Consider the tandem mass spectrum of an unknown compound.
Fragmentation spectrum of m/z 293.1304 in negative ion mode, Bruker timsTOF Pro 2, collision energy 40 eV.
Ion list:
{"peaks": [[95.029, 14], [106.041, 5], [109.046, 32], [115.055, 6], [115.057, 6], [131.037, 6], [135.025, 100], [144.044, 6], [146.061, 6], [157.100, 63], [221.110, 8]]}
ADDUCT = [M-H]-
FRAGMENTS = 221.110 C12H14FN2O-, 157.100 C7H13N2O2-, 146.061 C9H8NO-, 144.044 C9H6NO-, 135.025 C8H4FO-, 131.037 C8H5NO-, 109.046 C7H6F-, 95.029 C6H4F-
FORMULA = C15H19FN2O3
SMILES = C(=O)(Cc1ccccc1F)N1CCN(CCC(=O)O)CC1
